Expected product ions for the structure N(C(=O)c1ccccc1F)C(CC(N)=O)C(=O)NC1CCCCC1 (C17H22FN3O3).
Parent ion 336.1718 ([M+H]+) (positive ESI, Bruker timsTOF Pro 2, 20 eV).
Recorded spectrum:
70.0292	6
100.1125	27
123.0246	88
152.1075	8
166.0669	76
180.1024	9
192.0461	8
209.0723	56
237.0675	62
291.1506	6
301.1357	15
319.1452	100
CCS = 181.8
